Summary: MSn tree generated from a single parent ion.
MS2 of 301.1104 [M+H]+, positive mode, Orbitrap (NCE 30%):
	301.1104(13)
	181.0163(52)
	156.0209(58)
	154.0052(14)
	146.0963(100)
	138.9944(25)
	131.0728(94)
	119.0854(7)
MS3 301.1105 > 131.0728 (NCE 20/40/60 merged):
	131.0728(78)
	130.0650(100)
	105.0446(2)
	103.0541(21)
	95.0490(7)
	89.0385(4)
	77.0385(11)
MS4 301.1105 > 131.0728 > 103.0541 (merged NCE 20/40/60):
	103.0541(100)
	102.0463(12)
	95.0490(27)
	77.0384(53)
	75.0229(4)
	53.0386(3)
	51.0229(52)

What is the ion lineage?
C17H18ClN2O+ -(C8H9ClNO)-> C9H9N+ -(CH2N)-> C8H7+
- Predicted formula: C17H17ClN2O
- SMILES: Cc1cc(C)c(C=NNC(=O)c2cccc(Cl)c2)c(C)c1
